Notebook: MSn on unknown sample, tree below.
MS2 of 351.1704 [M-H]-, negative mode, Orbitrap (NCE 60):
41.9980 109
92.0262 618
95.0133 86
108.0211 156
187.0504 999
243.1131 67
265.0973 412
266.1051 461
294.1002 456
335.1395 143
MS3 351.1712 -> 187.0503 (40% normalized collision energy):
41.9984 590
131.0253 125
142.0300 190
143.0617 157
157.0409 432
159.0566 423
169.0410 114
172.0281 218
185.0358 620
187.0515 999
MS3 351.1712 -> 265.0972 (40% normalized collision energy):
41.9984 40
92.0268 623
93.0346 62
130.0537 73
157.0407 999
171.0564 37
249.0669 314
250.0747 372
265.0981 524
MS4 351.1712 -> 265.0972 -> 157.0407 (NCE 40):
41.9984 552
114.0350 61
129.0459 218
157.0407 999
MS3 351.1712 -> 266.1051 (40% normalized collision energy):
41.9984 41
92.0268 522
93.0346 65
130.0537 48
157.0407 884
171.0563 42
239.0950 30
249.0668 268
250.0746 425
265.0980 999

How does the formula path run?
C21H23N2O3- -(C11H16O)-> C10H7N2O2-
C21H23N2O3- -(C5H10O)-> C16H13N2O2- -(C7H8O)-> C9H5N2O-
C21H23N2O3- -(C5H9O)-> C16H14N2O2-
Q: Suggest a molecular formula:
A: C21H24N2O3
Q: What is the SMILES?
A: c1(C(=O)Nc2ccc3c(c2)CCC(=O)N3CC(C)C)cccc(OC)c1
